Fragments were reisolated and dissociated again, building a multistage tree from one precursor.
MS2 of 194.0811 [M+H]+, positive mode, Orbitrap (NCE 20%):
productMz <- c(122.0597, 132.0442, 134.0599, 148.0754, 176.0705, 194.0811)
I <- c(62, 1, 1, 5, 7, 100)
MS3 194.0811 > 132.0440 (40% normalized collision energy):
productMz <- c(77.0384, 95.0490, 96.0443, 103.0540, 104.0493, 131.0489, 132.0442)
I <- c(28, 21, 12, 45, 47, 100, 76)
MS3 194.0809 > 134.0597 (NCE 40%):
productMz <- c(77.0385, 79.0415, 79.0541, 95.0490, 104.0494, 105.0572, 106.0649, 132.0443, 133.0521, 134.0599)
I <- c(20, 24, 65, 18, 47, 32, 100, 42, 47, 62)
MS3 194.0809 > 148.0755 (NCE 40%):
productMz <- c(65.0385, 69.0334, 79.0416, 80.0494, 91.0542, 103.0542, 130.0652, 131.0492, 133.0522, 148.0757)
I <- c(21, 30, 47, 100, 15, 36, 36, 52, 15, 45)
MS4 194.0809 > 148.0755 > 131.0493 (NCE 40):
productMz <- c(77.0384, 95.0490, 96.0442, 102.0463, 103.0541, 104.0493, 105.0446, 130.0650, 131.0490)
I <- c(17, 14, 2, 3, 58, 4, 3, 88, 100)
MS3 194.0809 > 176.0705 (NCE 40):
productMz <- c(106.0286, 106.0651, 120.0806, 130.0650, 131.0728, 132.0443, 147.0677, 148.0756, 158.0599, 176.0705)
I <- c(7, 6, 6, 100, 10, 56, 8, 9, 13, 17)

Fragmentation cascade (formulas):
C10H12NO3+ -(C2H6O2)-> C8H6NO+
C10H12NO3+ -(C2H4O2)-> C8H8NO+
C10H12NO3+ -(CH2O2)-> C9H10NO+ -(H3N)-> C9H7O+
C10H12NO3+ -(H2O)-> C10H10NO2+
Question: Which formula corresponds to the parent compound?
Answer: C10H11NO3
Question: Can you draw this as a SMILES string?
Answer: O=C(O)C1CC(O)(c2cccnc2)C1
